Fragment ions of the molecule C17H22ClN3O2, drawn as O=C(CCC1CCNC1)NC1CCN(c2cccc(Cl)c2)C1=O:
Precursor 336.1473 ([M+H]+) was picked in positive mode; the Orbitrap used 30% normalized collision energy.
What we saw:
82.065 25
126.091 100
135.104 12
153.053 13
164.082 4
165.089 4
181.084 7
211.063 3
336.147 10
